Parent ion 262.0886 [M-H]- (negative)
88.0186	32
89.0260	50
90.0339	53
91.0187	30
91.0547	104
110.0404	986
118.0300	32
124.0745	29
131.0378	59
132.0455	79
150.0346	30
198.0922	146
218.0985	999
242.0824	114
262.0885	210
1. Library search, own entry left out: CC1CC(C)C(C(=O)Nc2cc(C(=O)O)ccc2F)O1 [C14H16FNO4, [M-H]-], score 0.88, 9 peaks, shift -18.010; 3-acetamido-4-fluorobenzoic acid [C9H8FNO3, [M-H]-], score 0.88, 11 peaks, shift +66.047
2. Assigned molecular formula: C14H14FNO3
3. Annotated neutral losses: FH (hydrogen fluoride) to 242.0824; CO2 (carbon dioxide) to 218.0985
4. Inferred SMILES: O=C(CC1C=CCC1)Nc1cc(C(=O)O)ccc1F
5. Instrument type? Bruker timsTOF Pro 2
6. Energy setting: 20/40/60 eV combined
7. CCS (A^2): 175.0
